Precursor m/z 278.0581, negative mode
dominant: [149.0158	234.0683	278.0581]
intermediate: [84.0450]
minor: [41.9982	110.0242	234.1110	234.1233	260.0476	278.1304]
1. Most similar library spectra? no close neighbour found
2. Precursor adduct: [M-H]-
3. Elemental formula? C14H14ClNO3
4. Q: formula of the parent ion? C14H13ClNO3-
5. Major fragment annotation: 260.0476 C14H11ClNO2-, 234.0683 C13H13ClNO-, 149.0158 C9H6Cl-, 84.0450 C4H6NO-
6. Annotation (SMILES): C(=O)(O)C1CC1C(=O)NC1CCc2c(Cl)cccc21
7. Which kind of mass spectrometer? Orbitrap ID-X
8. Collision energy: 20% (normalized)
